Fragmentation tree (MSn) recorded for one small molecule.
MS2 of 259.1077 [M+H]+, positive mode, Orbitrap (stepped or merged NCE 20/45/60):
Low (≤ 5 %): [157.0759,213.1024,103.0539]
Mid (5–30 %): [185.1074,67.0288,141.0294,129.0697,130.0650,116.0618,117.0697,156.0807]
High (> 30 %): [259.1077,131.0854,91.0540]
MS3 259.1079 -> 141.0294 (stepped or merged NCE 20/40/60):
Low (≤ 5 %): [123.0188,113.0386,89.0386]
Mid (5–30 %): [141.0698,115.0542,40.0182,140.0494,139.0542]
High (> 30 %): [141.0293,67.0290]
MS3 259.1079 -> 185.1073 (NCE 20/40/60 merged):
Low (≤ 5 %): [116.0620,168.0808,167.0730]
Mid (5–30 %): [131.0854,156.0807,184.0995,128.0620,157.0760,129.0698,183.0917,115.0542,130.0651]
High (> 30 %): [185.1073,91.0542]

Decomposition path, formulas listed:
C14H15N2O3+ -(C9H10)-> C5H5N2O3+
C14H15N2O3+ -(C2H2O3)-> C12H13N2+
{"formula": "C14H14N2O3", "smiles": "C1(c2ccccc2)CCN(c2nc(C(=O)O)co2)C1"}
